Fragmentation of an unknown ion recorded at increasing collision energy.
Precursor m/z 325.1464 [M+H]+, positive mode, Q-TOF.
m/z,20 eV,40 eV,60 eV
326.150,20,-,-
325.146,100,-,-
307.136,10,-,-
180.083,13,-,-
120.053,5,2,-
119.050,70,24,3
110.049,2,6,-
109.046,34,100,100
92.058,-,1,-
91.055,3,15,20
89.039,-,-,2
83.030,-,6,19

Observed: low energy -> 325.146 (C18H18FN4O+) base peak; high energy -> 109.046 (C7H6F+) base peak.
Question: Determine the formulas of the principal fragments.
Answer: 119.050 C8H7O+; 109.046 C7H6F+
Question: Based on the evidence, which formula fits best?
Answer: C18H17FN4O
Question: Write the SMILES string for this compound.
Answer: Cc1cccc(C(=O)Nc2nnn(Cc3ccccc3F)c2C)c1
